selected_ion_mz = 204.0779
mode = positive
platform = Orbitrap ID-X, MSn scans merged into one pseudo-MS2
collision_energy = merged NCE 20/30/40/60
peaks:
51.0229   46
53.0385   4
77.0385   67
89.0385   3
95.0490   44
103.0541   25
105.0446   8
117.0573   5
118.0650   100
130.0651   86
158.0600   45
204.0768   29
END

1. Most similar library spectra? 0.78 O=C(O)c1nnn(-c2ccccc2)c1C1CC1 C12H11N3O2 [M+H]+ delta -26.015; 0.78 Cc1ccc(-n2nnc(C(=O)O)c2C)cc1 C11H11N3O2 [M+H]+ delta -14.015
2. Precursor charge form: [M]+
3. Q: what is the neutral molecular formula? C12H12O3
4. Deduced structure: Cc1cc2occ(CC(=O)O)c2cc1C
